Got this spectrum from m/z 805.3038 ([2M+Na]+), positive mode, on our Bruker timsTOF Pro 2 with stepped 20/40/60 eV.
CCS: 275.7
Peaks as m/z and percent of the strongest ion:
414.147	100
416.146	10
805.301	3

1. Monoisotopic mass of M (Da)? 391.1566
2. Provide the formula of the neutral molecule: C19H25N3O4S
